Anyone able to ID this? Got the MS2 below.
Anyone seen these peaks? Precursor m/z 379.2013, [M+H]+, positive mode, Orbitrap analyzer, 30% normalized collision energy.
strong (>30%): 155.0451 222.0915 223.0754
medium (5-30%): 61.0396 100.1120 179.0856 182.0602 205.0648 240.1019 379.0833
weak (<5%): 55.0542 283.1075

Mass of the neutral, [M+H]+ basis: 379.2013 - 1.0073 = 378.1940 Da
Considering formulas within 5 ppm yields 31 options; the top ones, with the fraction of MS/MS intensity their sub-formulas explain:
C13H24F2N8O3 +0.2 ppm, 98%
C23H26N2O3 -0.8 ppm, 100%
C14H28FN6O3P -1.1 ppm, 97%
C18H27ClN6O +1.4 ppm, 57%
Coverage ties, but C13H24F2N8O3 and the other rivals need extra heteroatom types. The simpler C23H26N2O3 is right (-0.8 ppm; RDBE 12).
Explaining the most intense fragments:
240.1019 C15H14NO2+, loss of C8H13NO
223.0754 C15H11O2+, loss of C8H16N2O
222.0915 C15H12NO+, loss of C8H15NO2
205.0648 C15H9O+, loss of C8H18N2O2
182.0602 C12H8NO+, loss of C11H19NO2
179.0856 C14H11+, loss of C9H16N2O3
155.0451 C6H7N2O3+, loss of C17H20
61.0396 CH5N2O+, loss of C22H22O2
55.0542 C4H7+, loss of C19H20N2O3
Matched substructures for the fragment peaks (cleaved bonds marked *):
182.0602 *C(=O)NC(*)c1cccc2ccccc12
155.0451 *OC(=O)C1=C(C)NC(=O)NC1*
61.0396 *NC(=O)N*
Match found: C23H26N2O3 / CC1=C(C(=O)OC2CCCCCC2)C(c2cccc3ccccc23)NC(=O)N1
